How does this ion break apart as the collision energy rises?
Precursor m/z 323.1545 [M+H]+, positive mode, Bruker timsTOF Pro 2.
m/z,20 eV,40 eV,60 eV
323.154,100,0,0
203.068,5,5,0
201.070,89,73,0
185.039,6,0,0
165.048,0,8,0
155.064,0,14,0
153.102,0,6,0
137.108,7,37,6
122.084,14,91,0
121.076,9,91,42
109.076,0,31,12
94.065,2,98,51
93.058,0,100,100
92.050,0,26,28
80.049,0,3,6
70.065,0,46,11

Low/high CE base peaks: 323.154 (C15H23N4O2S+) / 93.058 (C6H7N+).
FRAGMENTS	201.070 C8H13N2O2S+; 155.064 C7H11N2S+; 137.108 C8H13N2+; 122.084 C7H10N2+; 121.076 C7H9N2+; 109.076 C6H9N2+; 94.065 C6H8N+; 93.058 C6H7N+
FORMULA	C15H22N4O2S
SMILES	CCc1nn(C)c(CC)c1S(=O)(=O)N(C)c1cccc(C)n1
NAME	3,5-diethyl-N,1-dimethyl-N-(6-methylpyridin-2-yl)-1H-pyrazole-4-sulfonamide
